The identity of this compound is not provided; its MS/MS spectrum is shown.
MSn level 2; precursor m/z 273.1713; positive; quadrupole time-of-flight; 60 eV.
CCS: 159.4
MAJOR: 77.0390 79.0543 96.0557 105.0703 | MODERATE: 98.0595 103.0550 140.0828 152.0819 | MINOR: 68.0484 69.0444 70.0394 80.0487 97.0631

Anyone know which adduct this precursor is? [M+H]+
Which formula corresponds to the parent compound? C15H20N4O
Tentative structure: CC(NCc1nnc2n1CCOCC2)c1ccccc1
